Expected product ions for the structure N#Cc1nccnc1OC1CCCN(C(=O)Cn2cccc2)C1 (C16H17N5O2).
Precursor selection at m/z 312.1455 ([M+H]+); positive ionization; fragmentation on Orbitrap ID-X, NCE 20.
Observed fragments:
>30% | 191.1177 [C11H15N2O+] / 163.1228 [C10H15N2+] / 312.1453 [C16H18N5O2+]
5-30% | 80.0493 [C5H6N+]
<5% | 137.0707 [C7H9N2O+]
